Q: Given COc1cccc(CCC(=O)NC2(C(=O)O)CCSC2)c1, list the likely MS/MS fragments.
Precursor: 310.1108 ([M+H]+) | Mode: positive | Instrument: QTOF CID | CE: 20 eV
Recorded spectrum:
major [>30%] at m/z 135.081 / 148.043 / 163.076.
moderate [5-30%] at m/z 102.038 / 121.065 / 131.017 / 264.106 / 310.111.
Ion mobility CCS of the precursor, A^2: 163.2
